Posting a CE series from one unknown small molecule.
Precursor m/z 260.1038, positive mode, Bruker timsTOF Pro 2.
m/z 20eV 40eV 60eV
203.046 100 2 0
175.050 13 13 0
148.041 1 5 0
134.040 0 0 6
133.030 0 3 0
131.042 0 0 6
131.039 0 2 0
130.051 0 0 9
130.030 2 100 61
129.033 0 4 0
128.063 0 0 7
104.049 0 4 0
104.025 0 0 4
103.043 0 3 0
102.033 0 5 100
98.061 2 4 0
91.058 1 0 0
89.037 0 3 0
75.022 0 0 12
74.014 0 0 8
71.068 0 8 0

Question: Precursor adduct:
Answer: [M+H]+
Question: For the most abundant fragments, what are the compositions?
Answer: 203.046 C10H7N2O3+; 175.050 C9H7N2O2+
Question: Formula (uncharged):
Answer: C13H13N3O3
Question: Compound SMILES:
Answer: O=C(Cn1[nH]c(=O)c2ccccc2c1=O)NC1CC1
